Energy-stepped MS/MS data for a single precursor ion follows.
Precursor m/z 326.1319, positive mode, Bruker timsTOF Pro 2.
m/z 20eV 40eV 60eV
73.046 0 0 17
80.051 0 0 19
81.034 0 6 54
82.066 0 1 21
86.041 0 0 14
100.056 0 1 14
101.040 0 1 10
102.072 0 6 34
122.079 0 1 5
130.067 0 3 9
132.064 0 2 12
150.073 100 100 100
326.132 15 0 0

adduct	[M+H]+
fragments	150.073 C6H10F2NO+; 102.072 C5H9FN+; 100.056 C5H7FN+; 86.041 C4H5FN+; 82.066 C5H8N+; 73.046 C4H6F+
formula	C15H17F2N3O3
smiles	OCC1CC(F)(F)CN1CC(=O)N1CC(=O)Nc2ccccc21
